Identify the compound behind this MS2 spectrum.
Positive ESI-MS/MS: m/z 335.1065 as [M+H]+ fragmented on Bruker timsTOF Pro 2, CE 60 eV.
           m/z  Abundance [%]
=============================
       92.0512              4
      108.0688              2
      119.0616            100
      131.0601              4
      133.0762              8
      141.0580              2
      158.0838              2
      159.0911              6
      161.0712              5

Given [M+H]+, one obtains M = 335.1065 - 1.0073 = 334.0992 Da.
Tolerance 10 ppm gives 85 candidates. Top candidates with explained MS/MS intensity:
C16H18N2O4S +1.5 ppm, 100%
C19H15ClN4 +2.1 ppm, 100%
C17H14N6S -2.5 ppm, 100%
Fragments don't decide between C16H18N2O4S and C19H15ClN4 here. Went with C16H18N2O4S (+1.5 ppm, RDBE 9).
Main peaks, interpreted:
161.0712 C9H9N2O+, loss of C7H10O3S
159.0911 C10H11N2+, loss of C6H8O4S
133.0762 C8H9N2+, loss of C8H10O4S
131.0601 C8H7N2+, loss of C8H12O4S
119.0616 C7H7N2+, loss of C9H12O4S
92.0512 C6H6N+, loss of C10H13NO4S
Fragment-to-structure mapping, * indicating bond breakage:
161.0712 *C1CC(=O)Nc2ccccc2N1*
92.0512 *Nc1ccccc1*
Confirmed: Cc1cc(S(=O)(=O)N2c3ccccc3NC(=O)CC2C)c(C)o1 (C16H18N2O4S).
